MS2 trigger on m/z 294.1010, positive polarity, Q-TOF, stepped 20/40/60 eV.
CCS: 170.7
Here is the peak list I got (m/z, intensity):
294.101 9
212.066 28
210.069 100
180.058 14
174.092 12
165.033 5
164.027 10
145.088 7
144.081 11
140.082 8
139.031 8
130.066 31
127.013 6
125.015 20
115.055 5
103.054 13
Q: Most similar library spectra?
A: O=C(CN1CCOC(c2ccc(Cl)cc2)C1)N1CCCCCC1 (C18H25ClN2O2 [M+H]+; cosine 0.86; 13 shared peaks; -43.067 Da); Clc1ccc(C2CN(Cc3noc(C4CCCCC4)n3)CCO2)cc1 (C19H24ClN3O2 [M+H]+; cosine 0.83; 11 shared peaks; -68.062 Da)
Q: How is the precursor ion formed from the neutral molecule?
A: [M+H]+
Q: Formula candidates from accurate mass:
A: C7H16ClN9S (-0.2 ppm), C14H16ClN3O2 (+2.1 ppm), C7H10F3N9O (-7.9 ppm), C11H16FNO7 (+9.0 ppm); 39 CHNOPSFCl formulas within 10 ppm
Q: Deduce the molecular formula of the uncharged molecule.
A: C14H16ClN3O2
Q: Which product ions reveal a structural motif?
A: 125.015 = chlorobenzyl
Q: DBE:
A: 8
Q: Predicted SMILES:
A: Cc1nnc(CN2CCOC(c3ccc(Cl)cc3)C2)o1
